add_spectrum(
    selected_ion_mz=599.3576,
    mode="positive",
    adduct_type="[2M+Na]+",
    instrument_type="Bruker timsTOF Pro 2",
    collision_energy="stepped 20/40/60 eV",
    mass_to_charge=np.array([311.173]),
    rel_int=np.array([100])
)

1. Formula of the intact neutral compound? C17H24N2O2
2. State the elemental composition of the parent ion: C34H48N4NaO4+
3. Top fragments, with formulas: 311.173 C17H24N2NaO2+
